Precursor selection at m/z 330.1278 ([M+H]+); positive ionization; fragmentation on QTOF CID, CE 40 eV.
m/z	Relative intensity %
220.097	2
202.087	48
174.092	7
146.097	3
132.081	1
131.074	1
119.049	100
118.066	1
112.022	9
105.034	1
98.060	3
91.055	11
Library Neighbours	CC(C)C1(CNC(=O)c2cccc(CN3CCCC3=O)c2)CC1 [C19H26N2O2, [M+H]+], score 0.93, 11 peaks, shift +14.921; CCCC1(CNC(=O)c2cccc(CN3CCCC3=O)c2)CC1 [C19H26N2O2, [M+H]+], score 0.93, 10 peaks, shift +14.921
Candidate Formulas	C9H21ClFN7OS (+1.3 ppm), C17H19N3O2S (+2.2 ppm), C14H15N7O3 (-9.5 ppm), C14H20F5NS (-9.5 ppm), C15H18F3N3S (+9.6 ppm); 54 CHNOPSFCl formulas within 10 ppm
Formula	C17H19N3O2S
Fragments	202.087 C12H12NO2+, 119.049 C8H7O+, 91.055 C7H7+
Smiles	Cc1csc(CNC(=O)c2cccc(CN3CCCC3=O)c2)n1
Name	N-[(4-methyl-1,3-thiazol-2-yl)methyl]-3-[(2-oxopyrrolidin-1-yl)methyl]benzamide
